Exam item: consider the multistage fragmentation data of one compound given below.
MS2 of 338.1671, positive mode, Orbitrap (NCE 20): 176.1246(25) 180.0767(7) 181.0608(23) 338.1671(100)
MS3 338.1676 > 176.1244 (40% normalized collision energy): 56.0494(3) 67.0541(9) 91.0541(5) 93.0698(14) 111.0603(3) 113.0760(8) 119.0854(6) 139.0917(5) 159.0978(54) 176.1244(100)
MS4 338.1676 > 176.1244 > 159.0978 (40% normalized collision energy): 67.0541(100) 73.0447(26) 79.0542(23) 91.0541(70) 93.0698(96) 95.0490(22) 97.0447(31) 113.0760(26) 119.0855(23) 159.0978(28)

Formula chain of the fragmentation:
C17H22F2N3O2+ -(C8H6N2O2)-> C9H16F2N+ -(H3N)-> C9H13F2+
Question: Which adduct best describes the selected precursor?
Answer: [M+H]+
Question: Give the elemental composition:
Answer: C17H21F2N3O2
Question: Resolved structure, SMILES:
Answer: c1(C(=O)N2C3CCC2CC(CC(F)F)C3)cnc(C2CC2)[nH]c1=O
